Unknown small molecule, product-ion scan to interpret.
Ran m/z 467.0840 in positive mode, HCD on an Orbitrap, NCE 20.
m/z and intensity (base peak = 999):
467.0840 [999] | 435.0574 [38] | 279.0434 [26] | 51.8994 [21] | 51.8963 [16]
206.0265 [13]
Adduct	[M+H]+
Formula	C22H18N4O4S2
Smiles	COC(=O)Nc1sc(-c2nc(-c3ccccc3)c(NC(=O)OC)s2)nc1-c1ccccc1
